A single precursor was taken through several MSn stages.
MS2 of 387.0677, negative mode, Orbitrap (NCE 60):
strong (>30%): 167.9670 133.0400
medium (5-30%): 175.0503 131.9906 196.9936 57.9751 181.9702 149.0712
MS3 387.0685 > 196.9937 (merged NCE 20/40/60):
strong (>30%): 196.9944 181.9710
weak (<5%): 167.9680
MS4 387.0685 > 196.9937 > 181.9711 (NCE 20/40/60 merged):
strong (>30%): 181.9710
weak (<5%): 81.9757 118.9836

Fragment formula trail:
C18H16ClN4O2S- -(C10H10N2O2)-> C8H6ClN2S- -(CH3)-> C7H3ClN2S-
What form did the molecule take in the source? [M-H]-. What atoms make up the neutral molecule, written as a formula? C18H17ClN4O2S. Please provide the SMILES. CC(=O)Nc1ccc(NC(=O)CN(C)c2nc3c(Cl)cccc3s2)cc1.
